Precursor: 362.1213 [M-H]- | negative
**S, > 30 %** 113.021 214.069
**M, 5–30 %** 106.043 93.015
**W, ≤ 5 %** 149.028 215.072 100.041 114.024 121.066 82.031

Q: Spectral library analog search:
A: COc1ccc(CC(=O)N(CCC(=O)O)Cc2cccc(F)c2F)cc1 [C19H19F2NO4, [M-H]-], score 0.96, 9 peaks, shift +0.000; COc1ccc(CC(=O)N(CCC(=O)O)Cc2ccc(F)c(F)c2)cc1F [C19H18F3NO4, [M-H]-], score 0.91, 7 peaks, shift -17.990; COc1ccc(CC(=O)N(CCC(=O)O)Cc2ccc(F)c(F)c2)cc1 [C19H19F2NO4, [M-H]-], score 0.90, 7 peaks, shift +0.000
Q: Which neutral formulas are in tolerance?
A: C19H19F2NO4 (+1.0 ppm), C11H26NO10P (-2.4 ppm), C12H22FN7OS2 (-7.0 ppm); 87 CHNOPSFCl formulas within 10 ppm
Q: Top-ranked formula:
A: C19H19F2NO4
Q: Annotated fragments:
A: 214.069 C10H10F2NO2-, 149.028 C8H4FNO-, 113.021 C6H3F2-, 100.041 C4H6NO2-, 93.015 C6H2F-
Q: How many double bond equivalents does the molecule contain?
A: 10
Q: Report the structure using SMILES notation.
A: COc1ccccc1CC(=O)N(CCC(=O)O)Cc1cccc(F)c1F
Q: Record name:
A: 3-{N-[(2,3-difluorophenyl)methyl]-2-(2-methoxyphenyl)acetamido}propanoic acid
Q: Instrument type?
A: Bruker timsTOF Pro 2
Q: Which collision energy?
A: 40 eV
Q: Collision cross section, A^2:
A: 184.8
